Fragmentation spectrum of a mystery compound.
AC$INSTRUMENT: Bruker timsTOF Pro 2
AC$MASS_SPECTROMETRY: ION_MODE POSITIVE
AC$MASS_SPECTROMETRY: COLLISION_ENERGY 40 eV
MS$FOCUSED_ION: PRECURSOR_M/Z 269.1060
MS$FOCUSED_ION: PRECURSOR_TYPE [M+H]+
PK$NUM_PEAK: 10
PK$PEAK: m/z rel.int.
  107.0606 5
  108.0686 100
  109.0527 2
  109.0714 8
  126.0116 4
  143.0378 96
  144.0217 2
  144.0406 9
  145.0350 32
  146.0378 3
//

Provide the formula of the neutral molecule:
C13H17ClN2O2
Elucidated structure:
CCCC(=O)Nc1ccc(Cl)c(NC(=O)CC)c1
